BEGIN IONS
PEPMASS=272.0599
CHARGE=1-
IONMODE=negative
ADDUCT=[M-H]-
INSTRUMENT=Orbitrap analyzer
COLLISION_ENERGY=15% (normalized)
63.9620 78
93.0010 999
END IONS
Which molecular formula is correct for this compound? C11H15NO5S
Q: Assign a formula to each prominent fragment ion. 93.0010 C2H5O2S-; 63.9620 O2S-
The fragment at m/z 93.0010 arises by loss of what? C9H9NO3
Compute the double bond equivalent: 5
Can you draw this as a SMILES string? CCS(=O)(=O)NC(C(=O)O)c1cccc(OC)c1
